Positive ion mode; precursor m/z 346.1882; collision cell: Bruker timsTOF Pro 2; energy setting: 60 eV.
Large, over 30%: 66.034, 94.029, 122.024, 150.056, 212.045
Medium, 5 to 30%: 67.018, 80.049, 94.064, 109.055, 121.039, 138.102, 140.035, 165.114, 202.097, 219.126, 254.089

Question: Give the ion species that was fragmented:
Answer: [M+H]+
Question: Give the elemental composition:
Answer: C17H23N5O3
Question: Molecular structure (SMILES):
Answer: CCCc1n[nH]c(C2CN(C(=O)c3ccnc(OCC)c3)CCO2)n1
